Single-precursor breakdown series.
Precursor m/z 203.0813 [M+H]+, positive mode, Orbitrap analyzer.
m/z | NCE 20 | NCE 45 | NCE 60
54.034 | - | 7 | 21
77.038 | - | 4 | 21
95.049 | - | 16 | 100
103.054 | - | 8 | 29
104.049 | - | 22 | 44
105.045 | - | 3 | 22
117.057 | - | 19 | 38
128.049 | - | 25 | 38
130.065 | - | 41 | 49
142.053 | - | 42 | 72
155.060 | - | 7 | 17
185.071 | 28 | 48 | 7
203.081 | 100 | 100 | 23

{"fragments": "185.071 C11H9N2O+; 155.060 C10H7N2+; 142.053 C9H6N2+; 128.049 C9H6N+; 77.038 C6H5+", "formula": "C11H10N2O2", "smiles": "Cc1cn(-c2ccccc2)nc1C(=O)O"}
